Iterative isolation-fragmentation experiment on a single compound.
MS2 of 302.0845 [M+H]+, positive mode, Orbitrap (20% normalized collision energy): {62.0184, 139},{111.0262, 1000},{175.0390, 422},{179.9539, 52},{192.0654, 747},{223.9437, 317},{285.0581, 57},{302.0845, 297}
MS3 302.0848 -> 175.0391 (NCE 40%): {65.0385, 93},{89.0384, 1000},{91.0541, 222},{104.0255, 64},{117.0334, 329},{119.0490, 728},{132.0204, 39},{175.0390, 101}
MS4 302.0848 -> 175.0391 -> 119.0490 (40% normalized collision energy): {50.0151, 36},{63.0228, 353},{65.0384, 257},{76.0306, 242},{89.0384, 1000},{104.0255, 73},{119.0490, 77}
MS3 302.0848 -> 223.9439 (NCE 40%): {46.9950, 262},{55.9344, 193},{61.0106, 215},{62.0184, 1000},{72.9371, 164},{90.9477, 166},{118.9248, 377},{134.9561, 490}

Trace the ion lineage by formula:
C16H16NO3S+ -(C6H9NS)-> C10H7O3+ -(C2O2)-> C8H7O+
Formula: C16H15NO3S
Smiles: COc1cccc2cc(C(=O)NCCc3ccsc3)oc12
